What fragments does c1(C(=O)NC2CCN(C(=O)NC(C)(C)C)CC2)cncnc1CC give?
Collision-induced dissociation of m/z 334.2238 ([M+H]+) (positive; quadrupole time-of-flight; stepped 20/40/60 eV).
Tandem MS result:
79.029 / 2% C4H3N2+,
80.050 / 7% C5H6N+,
82.065 / 2% C5H8N+,
84.081 / 28% C5H10N+,
107.061 / 16% C6H7N2+,
135.056 / 76% C7H7N2O+,
152.083 / 6% C7H10N3O+,
218.129 / 4% C12H16N3O+,
235.156 / 100% C12H19N4O+,
261.135 / 51% C13H17N4O2+,
278.161 / 27% C13H20N5O2+,
334.223 / 2% C17H28N5O2+
Collision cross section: 183.6
